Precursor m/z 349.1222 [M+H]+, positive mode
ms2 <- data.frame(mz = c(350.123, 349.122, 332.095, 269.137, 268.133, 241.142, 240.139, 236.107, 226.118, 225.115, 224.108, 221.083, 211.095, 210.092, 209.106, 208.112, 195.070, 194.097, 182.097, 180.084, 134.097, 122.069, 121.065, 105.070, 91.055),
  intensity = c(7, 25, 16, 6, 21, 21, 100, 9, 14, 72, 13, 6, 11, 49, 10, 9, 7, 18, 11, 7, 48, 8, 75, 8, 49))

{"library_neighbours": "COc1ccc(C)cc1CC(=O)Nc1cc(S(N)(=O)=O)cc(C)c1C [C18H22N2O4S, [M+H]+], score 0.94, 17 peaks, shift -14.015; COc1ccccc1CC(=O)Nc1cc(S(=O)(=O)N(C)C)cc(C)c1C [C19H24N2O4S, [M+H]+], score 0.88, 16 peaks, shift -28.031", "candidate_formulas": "C17H20N2O4S (+1.6 ppm), C14H21FN2O5S (-1.7 ppm), C17H17FN2O5 (+8.0 ppm); 93 CHNOPSFCl formulas within 10 ppm", "formula": "C17H20N2O4S", "precursor_ion": "C17H21N2O4S+", "smiles": "c1(CC(=O)Nc2cc(S(N)(=O)=O)cc(C)c2C)ccccc1OC", "name": "N-(2,3-dimethyl-5-sulfamoylphenyl)-2-(2-methoxyphenyl)acetamide", "instrument": "Bruker timsTOF Pro 2", "collision_energy": "20/40/60 eV combined", "ccs": "187.7"}
